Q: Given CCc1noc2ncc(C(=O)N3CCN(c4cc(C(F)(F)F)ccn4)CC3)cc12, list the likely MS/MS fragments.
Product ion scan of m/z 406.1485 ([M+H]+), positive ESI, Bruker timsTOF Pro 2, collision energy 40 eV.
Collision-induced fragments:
119.025 | 8 / 147.020 | 100 / 175.051 | 28 / 189.064 | 15 / 232.106 | 11
Ion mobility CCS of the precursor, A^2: 195.4
